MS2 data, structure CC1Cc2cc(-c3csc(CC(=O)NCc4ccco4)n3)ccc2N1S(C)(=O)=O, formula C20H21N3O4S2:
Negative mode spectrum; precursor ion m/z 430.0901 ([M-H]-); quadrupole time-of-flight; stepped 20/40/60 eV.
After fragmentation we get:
**S [>30%]** 213.050 [C12H9N2S-] 336.081 [C18H14N3O2S-] 351.104 [C19H17N3O2S-] 430.089 [C20H20N3O4S2-]
**M [5-30%]** 78.986 [CH3O2S-] 180.068 228.072 316.108 350.095 [C19H16N3O2S-]
**W [<5%]** 274.097 302.091 352.116 [C19H18N3O2S-]
